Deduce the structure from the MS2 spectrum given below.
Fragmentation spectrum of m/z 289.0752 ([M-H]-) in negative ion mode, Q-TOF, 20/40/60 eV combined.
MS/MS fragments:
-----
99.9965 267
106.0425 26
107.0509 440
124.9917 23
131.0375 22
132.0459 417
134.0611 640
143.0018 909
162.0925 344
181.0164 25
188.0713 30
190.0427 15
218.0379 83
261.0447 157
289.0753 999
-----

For [M-H]- the neutral molecule weighs 289.0752 + 1.0073 = 290.0825.
formula_candidates=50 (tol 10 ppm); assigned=C15H15ClN2O2; error=+0.9 ppm; rdbe=9
Top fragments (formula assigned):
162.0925 C10H12NO-, loss of C5H2ClNO
143.0018 C5H4ClN2O-, loss of C10H10O
134.0611 C8H8NO-, loss of C7H6ClNO
132.0459 C8H6NO-, loss of C7H8ClNO
107.0509 C7H7O-, loss of C8H7ClN2O
We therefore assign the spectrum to c1(Cl)c[nH]c(C(=O)NC2CCOc3c(C)cccc32)c1, a compound of formula C15H15ClN2O2.
